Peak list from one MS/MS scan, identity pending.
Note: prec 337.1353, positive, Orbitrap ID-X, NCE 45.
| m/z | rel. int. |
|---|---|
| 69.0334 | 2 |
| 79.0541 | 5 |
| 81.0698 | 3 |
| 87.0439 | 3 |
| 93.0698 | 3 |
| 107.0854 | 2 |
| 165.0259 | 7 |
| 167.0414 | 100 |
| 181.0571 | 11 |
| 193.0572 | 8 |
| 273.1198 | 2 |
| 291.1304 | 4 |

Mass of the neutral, [M+H]+ basis: 337.1353 - 1.0073 = 336.1280 Da
How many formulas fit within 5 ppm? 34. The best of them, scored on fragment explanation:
C11H20N4O8 -0.3 ppm, 96%
C17H18F2N2O3 -1.6 ppm, 100%
C10H15F3N8O2 +3.0 ppm, 86%
C12H21FN4O4S +3.8 ppm, 92%
On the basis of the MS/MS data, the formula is C17H18F2N2O3 (-1.6 ppm; 9 rings and double bonds).
Subformula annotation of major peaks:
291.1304 C16H17F2N2O+, loss of formic acid (or H2O + CO) (CH2O2)
193.0572 C10H7F2N2+, loss of C7H12O3
181.0571 C9H7F2N2+, loss of C8H12O3
167.0414 C8H5F2N2+, loss of C9H14O3
165.0259 C8H3F2N2+, loss of C9H16O3
87.0439 C4H7O2+, loss of C13H12F2N2O
81.0698 C6H9+, loss of C11H10F2N2O3
79.0541 C6H7+, loss of C11H12F2N2O3
These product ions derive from N#Cc1cc(F)c(N2CCC(C3CCC(C(=O)O)O3)CC2)c(F)c1, molecular formula C17H18F2N2O3.
